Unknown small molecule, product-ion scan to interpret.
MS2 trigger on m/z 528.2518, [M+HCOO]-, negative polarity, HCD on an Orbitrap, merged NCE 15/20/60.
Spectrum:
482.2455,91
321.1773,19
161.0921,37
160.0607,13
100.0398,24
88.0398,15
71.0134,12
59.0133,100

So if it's [M+HCOO]-, the molecule itself is 528.2518 - 44.9982 = 483.2536 Da.
70 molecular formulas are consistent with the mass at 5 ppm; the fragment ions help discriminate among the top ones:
C24H39Cl2N5O +0.9 ppm, 100%
C18H37N5O10 -0.9 ppm, 100%
C17H32F3N9O4 +1.4 ppm, 100%
C23H33N9OS +1.5 ppm, 100%
Rather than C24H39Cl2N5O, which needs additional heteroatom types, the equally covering C18H37N5O10 is selected (-0.9 ppm, RDBE 3).
Formulas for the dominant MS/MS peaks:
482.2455 C18H36N5O10-, loss of formic acid from the adduct (CH2O2)
321.1773 C12H25N4O6-, loss of C7H13NO6
100.0398 C4H6NO2-, loss of C15H32N4O10
88.0398 C3H6NO2-, loss of C16H32N4O10
59.0133 C2H3O2-, loss of C17H35N5O10; acetate or sugar cross-ring ion
Portions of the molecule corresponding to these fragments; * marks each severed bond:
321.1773 *OC1C(N)CC(N)C(OC2OC(CN)C(O)C(O)C2N)C1O
This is bekanamycin (C18H37N5O10): NC1CC(N)C(OC2OC(CN)C(O)C(O)C2N)C(O)C1OC1OC(CO)C(O)C(N)C1O
Ontology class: Carbohydrates and carbohydrate conjugates
